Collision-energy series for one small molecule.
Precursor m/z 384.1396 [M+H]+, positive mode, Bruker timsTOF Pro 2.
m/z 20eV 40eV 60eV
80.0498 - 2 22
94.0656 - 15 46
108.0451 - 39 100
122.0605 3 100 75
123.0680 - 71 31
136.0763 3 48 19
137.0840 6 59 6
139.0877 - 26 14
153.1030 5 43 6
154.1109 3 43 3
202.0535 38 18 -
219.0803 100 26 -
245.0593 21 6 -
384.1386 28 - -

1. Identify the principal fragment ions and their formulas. 245.0593 C9H13N2O4S+; 202.0535 C8H12NO3S+; 154.1109 C8H14N2O+; 137.0840 C8H11NO+; 136.0763 C8H10NO+; 123.0680 C7H9NO+; 122.0605 C7H8NO+; 94.0656 C6H8N+
2. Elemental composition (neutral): C17H22FN3O4S
3. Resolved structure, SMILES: CNC(=O)C1CCS(=O)(=O)C12CN(C(=O)NCCc1cccc(F)c1)C2
